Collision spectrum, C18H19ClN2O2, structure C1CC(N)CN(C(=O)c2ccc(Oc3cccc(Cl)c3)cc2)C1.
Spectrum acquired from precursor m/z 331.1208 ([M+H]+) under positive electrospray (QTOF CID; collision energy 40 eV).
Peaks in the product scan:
Large: 231.0217 [C13H8ClO2+]. Medium: 168.0578, 175.0315 [C11H8Cl+]. Small: 203.0268 [C12H8ClO+].
